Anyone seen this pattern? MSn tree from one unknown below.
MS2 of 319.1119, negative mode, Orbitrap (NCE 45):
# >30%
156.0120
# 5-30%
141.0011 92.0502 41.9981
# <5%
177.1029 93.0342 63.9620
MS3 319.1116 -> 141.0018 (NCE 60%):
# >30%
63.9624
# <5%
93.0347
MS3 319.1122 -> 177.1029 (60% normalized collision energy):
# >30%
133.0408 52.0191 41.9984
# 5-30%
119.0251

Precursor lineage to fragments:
C16H19N2O3S- -(C10H14N2O)-> C6H5O2S-
C16H19N2O3S- -(C6H6O2S)-> C10H13N2O-
Adduct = [M-H]-
Formula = C16H20N2O3S
Smiles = Cc1c(C2CCCCC2)noc1NS(=O)(=O)c1ccccc1
